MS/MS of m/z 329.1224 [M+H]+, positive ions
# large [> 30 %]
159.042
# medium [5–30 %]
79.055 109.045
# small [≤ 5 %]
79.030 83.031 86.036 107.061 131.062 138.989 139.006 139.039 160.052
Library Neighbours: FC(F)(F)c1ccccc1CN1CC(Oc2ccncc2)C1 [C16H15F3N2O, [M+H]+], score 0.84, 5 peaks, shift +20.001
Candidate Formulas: C14H15F3N4O2 (+1.3 ppm), C17H14F2N4O (+4.7 ppm), C12H21FO9 (-5.6 ppm), C11H19F3N4O2S (-9.0 ppm); 61 CHNOPSFCl formulas within 10 ppm
Formula: C14H15F3N4O2
Precursor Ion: C14H16F3N4O2+
Groups: amide, benzene ring, trifluoromethyl
Smiles: CC(C)(C(=O)NCc1n[nH]c(=O)[nH]1)c1cccc(C(F)(F)F)c1
Instrument: Bruker timsTOF Pro 2
Collision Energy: 60 eV
Ccs: 177.8
